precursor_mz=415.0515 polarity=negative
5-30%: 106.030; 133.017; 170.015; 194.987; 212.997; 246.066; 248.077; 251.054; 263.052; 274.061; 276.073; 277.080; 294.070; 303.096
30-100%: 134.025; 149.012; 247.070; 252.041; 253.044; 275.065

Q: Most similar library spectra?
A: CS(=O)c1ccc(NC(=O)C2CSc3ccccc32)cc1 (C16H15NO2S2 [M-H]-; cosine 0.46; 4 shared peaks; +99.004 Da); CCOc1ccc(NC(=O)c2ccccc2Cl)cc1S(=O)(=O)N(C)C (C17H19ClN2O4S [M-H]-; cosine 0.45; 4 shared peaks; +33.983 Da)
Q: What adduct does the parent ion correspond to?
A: [M-H]-
Q: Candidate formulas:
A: C20H17ClN2O4S (-2.4 ppm), C17H17FO9S (+2.5 ppm), C13H22ClF4O4PS (-3.2 ppm); 145 CHNOPSFCl formulas within 5 ppm
Q: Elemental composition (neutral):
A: C20H17ClN2O4S
Q: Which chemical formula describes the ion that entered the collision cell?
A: C20H16ClN2O4S-
Q: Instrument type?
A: Orbitrap ID-X
Q: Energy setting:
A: NCE 60
